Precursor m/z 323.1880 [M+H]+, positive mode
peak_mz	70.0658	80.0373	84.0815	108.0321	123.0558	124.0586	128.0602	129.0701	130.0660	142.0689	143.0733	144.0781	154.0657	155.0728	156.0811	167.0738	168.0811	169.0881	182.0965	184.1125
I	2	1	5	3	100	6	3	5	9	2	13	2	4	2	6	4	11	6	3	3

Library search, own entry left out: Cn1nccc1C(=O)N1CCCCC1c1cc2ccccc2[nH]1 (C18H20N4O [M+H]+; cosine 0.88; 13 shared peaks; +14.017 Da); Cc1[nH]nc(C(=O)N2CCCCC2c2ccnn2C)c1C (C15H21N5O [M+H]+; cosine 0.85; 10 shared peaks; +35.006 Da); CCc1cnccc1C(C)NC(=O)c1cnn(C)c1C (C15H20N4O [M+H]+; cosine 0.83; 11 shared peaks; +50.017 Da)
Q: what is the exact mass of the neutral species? 322.1794
Formula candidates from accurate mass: C19H22N4O (+4.2 ppm), C11H23F5N4O (+4.7 ppm), C11H26N6O3S (+6.3 ppm), C14H22F4N4 (+8.3 ppm), C16H28F2O2S (+9.1 ppm); 24 CHNOPSFCl formulas within 10 ppm
Which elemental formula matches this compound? C19H22N4O
Assign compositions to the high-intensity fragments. 168.0811 C12H10N+, 167.0738 C12H9N+, 156.0811 C11H10N+, 143.0733 C10H9N+, 130.0660 C9H8N+, 129.0701 C10H9+, 123.0558 C6H7N2O+, 84.0815 C5H10N+
Characteristic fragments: 84.0815 = tetrahydropyridinium (piperidine type)
Translate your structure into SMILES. CCc1cc(C(=O)N2CCCCC2c2cc3ccccc3[nH]2)[nH]n1
Which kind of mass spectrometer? Bruker timsTOF Pro 2
CE: 60 eV
CCS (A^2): 181.2
